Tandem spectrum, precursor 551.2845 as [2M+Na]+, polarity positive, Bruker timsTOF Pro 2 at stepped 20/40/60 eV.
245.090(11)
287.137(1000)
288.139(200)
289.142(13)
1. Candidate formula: C14H20N2O3
2. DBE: 6
3. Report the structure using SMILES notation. CC(C)Oc1cccnc1C(=O)N1CC(C)(CO)C1
